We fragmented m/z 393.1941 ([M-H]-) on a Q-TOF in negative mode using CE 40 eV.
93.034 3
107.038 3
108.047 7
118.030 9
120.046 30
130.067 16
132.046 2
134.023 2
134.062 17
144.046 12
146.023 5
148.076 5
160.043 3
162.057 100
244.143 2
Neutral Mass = 394.2005
Candidate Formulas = C10H29F2N8O4P (-0.9 ppm), C22H26N4O3 (+2.2 ppm), C20H28F2N4S (+2.8 ppm), C19H30N4O3S (-6.3 ppm), C11H28F2N6O7 (+6.7 ppm); 71 CHNOPSFCl formulas within 10 ppm
Formula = C22H26N4O3
Fragments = 162.057 C9H8NO2-; 134.062 C8H8NO-; 120.046 C7H6NO-
Rdbe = 12
Smiles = CC1Oc2ccccc2N(CC(=O)NCc2ccnc(N3CCCCC3)c2)C1=O
